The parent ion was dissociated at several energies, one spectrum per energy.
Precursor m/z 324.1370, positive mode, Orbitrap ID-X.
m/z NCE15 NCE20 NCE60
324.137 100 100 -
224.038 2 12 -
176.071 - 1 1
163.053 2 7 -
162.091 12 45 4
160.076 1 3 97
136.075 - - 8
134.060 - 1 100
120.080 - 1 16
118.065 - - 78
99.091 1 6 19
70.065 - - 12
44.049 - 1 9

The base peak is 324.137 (C15H22N3O3S+) when the collision energy is low and 134.060 (C8H8NO+) when it is high.
Question: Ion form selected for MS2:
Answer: [M+H]+
Question: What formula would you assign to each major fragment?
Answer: 224.038 C10H10NO3S+; 162.091 C10H12NO+; 160.076 C10H10NO+; 134.060 C8H8NO+; 120.080 C8H10N+; 118.065 C8H8N+; 99.091 C5H11N2+; 70.065 C4H8N+
Question: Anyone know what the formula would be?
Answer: C15H21N3O3S
Question: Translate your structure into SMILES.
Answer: C1Cc2cc(S(=O)(=O)N3CCCNCC3)ccc2N1C(C)=O
